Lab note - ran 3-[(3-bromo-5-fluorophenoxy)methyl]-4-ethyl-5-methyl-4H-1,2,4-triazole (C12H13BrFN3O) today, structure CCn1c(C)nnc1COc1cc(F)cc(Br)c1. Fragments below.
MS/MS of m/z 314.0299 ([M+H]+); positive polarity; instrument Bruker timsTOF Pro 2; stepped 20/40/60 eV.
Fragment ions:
314.030 : 41 C12H14BrFN3O+; 125.095 : 100;
124.087 : 60 C6H10N3+; 110.072 : 3 C5H8N3+;
97.064 : 49
